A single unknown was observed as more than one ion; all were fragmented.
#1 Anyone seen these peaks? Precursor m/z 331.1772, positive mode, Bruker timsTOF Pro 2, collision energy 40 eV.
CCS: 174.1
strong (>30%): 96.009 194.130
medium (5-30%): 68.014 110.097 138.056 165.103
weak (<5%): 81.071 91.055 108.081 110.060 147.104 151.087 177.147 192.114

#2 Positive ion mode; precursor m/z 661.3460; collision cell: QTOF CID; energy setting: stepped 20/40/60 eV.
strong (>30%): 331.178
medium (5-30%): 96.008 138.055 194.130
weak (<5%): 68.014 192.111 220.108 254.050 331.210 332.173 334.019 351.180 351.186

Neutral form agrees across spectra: 330.1699 from 331.1772 as [M+H]+, 330.1694 from 661.3460 as [2M+H]+.
FORMULA: C17H22N4O3
FRAGMENTS: from the [M+H]+ precursor, 194.130 C10H16N3O+; 165.103 C9H13N2O+; 138.056 C7H8NO2+; 110.097 C7H12N+; 96.009 C4H2NO2+
SMILES: Cc1noc(C23CCCC2CN(C(=O)c2conc2C(C)C)C3)n1
